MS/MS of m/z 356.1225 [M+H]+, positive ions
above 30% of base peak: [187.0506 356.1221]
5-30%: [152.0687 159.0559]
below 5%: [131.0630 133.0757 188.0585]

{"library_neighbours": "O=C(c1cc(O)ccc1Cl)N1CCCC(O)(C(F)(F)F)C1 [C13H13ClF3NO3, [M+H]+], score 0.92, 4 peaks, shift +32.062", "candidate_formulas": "C16H16F3N3O3 (+2.4 ppm), C10H21N5O7S (-2.7 ppm), C15H27Cl2NO2S (+3.6 ppm), C11H22F5N3S2 (-6.5 ppm); 87 CHNOPSFCl formulas within 10 ppm", "formula": "C16H16F3N3O3", "fragments": "187.0506 C10H7N2O2+, 152.0687 C6H9F3N+", "groups": "amide; benzene ring; trifluoromethyl", "smiles": "O=C(Cn1c(=O)cnc2ccccc21)N(CC(F)(F)F)C1CCOC1", "name": "2-(2-oxo-1,2-dihydroquinoxalin-1-yl)-N-(oxolan-3-yl)-N-(2,2,2-trifluoroethyl)acetamide", "instrument": "Bruker timsTOF Pro 2", "collision_energy": "20 eV", "ccs": "179.8"}
